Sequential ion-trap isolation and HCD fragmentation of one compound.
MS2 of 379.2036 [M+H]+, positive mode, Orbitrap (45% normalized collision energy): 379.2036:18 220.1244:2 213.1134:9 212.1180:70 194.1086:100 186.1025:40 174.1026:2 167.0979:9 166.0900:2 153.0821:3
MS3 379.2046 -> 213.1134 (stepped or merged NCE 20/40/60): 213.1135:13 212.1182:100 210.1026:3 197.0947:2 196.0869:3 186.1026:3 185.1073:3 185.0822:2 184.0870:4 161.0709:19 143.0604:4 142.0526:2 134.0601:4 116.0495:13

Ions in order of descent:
C21H24FN6+ -(C9H11FN2)-> C12H13N4+
What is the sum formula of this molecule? C21H23FN6. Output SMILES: Cc1nc(C2CC2)nc(N2CCN(c3nc4c(cc3C#N)CCC4)CC2)c1F.
